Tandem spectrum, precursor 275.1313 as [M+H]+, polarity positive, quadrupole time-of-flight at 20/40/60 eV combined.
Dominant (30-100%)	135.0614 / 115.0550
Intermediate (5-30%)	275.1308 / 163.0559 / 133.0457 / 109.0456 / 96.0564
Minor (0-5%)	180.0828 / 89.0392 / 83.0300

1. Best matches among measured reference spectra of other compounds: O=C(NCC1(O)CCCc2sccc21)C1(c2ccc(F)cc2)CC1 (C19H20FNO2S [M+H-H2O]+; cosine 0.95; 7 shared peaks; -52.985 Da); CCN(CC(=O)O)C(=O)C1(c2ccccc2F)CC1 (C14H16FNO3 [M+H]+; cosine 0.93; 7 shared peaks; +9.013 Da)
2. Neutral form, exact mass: 274.1230
3. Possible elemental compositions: C14H15FN4O (+3.8 ppm), C10H20F2O6 (+4.5 ppm), C9H21F2N2O3P (-6.4 ppm), C10H21ClF2N2O2 (-7.1 ppm), C13H19FO5 (+8.7 ppm); 20 CHNOPSFCl formulas within 10 ppm
4. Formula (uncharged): C14H15FN4O
5. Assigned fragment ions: 180.0828 C10H11FNO+; 163.0559 C10H8FO+; 135.0614 C9H8F+; 133.0457 C9H6F+; 109.0456 C7H6F+
6. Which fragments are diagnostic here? 109.0456 = fluorobenzyl
7. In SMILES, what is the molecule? C1CC1(C(=O)NC(C)c1nc[nH]n1)c1ccccc1F
